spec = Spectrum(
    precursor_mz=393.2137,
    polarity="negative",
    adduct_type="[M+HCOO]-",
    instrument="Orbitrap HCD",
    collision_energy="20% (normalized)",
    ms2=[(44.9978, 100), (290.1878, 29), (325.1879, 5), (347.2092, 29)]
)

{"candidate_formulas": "C18H36O2S2 (-0.5 ppm), C18H28N4O3 (-1.8 ppm), C17H32O7 (+2.0 ppm), C11H25FN10O2 (+2.6 ppm); 10 CHNOPSFCl formulas within 5 ppm", "formula": "C18H28N4O3", "fragments": "347.2092 C18H27N4O3-, 290.1878 C16H24N3O2-", "groups": "amide, alcohol, tertiary amine, urea, benzene ring, piperidine", "smiles": "CNC(=O)NCC(=O)NCC1CCN(CC(O)c2ccccc2)CC1"}
